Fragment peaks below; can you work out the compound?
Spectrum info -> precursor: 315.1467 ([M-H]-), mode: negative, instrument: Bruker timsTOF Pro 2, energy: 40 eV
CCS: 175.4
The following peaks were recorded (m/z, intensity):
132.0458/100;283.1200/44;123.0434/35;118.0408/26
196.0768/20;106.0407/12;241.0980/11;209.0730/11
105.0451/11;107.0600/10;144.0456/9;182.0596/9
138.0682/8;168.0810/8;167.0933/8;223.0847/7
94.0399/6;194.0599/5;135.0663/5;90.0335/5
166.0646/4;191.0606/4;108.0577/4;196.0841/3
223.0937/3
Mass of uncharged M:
316.1535
Proposed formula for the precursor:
C16H19N4O3-
Name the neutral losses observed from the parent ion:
CH4O (methanol) to 283.1200
Formula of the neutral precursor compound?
C16H20N4O3
Count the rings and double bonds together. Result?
9
Which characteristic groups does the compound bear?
amide, methoxy, benzene ring, pyrrolidine
Inferred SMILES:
COCc1ccccc1C(=O)N1CC(OC)C(c2c[nH]nn2)C1
